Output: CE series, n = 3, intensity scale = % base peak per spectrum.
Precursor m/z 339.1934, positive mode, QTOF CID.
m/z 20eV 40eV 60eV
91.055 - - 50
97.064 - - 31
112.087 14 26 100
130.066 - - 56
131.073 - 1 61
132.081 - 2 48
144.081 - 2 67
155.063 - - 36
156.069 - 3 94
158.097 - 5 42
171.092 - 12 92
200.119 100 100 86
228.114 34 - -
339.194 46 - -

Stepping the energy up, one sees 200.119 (C12H14N3+) lose its lead to 112.087 (C5H10N3+).
Ion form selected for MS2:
[M+H]+
MS2 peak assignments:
228.114 C13H14N3O+, 200.119 C12H14N3+, 171.092 C11H11N2+, 156.069 C10H8N2+, 155.063 C10H7N2+, 112.087 C5H10N3+, 91.055 C7H7+
Proposed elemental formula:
C18H22N6O
Structure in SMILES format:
Cc1ccc(-n2nc(NCC(=O)Nc3cc(C)nn3C)cc2C)cc1
Name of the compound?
N-(1,3-dimethyl-1H-pyrazol-5-yl)-2-{[5-methyl-1-(4-methylphenyl)-1H-pyrazol-3-yl]amino}acetamide
